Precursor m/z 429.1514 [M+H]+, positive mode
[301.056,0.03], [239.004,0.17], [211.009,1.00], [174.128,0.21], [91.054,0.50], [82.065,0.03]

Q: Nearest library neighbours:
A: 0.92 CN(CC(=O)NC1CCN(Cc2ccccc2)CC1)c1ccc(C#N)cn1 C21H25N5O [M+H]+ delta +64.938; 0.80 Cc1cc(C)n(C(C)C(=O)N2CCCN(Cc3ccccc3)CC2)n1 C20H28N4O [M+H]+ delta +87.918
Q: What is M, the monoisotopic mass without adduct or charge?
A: 428.1438
Q: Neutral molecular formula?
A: C22H25ClN4OS
Q: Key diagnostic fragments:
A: 91.054 = benzyl/tropylium
Q: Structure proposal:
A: c1cccc(CN2CCC(NC(=O)CN(C)c3nc4c(Cl)cccc4s3)CC2)c1
Q: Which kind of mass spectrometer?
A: Orbitrap ID-X
Q: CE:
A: 45% (normalized)
